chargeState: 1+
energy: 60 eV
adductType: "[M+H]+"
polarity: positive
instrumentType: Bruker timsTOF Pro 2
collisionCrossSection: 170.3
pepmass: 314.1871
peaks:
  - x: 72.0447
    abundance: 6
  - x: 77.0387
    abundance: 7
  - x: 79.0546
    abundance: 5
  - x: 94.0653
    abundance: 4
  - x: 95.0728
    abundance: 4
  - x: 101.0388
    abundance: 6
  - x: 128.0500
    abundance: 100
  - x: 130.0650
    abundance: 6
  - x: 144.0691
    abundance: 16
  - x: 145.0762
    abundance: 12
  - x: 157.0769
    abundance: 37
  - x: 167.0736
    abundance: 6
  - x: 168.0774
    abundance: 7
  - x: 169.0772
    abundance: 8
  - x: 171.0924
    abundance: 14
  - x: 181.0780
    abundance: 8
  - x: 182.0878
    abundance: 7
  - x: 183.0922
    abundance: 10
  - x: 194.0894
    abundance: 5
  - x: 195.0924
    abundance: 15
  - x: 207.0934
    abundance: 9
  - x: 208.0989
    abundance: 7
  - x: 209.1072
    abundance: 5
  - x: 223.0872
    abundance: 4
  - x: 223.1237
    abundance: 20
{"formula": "C18H23N3O2", "groups": "amide; alcohol; aniline nitrogen; benzene ring; pyridine; piperidine", "smiles": "CN(C)C(=O)CC1(O)CCCN(c2ccc3ccccc3n2)C1"}
